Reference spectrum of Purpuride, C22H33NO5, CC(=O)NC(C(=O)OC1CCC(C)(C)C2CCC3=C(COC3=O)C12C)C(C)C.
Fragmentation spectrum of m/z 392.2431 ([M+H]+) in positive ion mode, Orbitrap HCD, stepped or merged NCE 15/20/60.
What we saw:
DOMINANT (>30%)	72.081, 160.097, 233.154
INTERMEDIATE (5-30%)	55.054, 105.070, 114.091, 119.085, 131.085, 133.101, 142.086, 145.101, 392.244
